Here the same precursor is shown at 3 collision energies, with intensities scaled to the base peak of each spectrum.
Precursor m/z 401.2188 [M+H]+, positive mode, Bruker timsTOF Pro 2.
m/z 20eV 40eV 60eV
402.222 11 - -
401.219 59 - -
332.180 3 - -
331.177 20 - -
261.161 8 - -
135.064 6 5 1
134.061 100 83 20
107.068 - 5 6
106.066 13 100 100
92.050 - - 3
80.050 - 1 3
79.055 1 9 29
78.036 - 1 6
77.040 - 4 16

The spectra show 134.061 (C8H8NO+) as the strongest signal at low energy, with 106.066 (C7H8N+) taking its place at high energy.
Fragments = 331.177 C17H23N4O3+; 134.061 C8H8NO+; 106.066 C7H8N+; 79.055 C6H7+; 77.040 C6H5+
Formula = C21H28N4O4
Smiles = C1CCOC1c1noc(C2(OCC)CCN(C(=O)c3cccn3C3CC3)CC2)n1
Name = 1-(1-cyclopropyl-1H-pyrrole-2-carbonyl)-4-ethoxy-4-{3-[(2R)-oxolan-2-yl]-1,2,4-oxadiazol-5-yl}piperidine
